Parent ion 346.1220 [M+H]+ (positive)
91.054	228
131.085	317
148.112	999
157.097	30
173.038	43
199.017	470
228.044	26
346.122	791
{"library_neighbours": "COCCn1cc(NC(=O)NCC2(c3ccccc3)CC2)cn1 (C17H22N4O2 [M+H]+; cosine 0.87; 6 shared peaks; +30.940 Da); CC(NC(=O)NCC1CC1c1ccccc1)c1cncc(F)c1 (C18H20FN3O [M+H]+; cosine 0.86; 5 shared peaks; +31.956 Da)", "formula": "C17H19N3O3S", "fragments": "199.017 C7H7N2O3S+, 173.038 C6H9N2O2S+, 148.112 C10H14N+, 131.085 C10H11+, 91.054 C7H7+", "groups": "sulfone; urea; benzene ring; pyridine", "smiles": "CC1(c2ccccc2)CN(C(=O)Nc2ccc(S(C)(=O)=O)cn2)C1", "instrument": "Orbitrap ID-X", "collision_energy": "NCE 20"}
